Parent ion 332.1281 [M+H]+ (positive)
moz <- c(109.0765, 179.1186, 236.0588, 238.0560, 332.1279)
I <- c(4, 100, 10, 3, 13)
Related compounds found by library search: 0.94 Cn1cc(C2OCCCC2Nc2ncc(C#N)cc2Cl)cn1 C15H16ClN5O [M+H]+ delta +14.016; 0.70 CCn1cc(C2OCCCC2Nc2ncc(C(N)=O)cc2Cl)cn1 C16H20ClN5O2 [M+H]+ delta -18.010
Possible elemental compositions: C14H17N7OS (-2.1 ppm), C16H18ClN5O (+2.5 ppm), C8H22ClN7O3S (+4.5 ppm), C19H16F3NO (+7.3 ppm), C16H23F2NS2 (-9.6 ppm); 60 CHNOPSFCl formulas within 10 ppm
Which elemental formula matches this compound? C16H18ClN5O
Number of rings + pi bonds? 10
Tentative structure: CCn1cc(C2OCCCC2Nc2ncc(C#N)cc2Cl)cn1
MS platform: Bruker timsTOF Pro 2
CE: 20 eV
CCS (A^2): 180.5
